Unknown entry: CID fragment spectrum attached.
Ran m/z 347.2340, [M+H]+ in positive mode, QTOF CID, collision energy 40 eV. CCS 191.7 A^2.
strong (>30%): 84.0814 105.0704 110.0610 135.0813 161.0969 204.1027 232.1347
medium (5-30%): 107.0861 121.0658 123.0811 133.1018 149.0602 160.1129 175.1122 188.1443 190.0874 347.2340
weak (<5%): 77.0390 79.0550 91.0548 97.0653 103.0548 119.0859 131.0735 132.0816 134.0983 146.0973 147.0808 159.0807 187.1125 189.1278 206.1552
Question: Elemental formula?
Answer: C20H30N2O3
Question: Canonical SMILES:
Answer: Cc1ccc(C)c(OC2CCN(C(=O)NCC3CCCOC3)CC2)c1
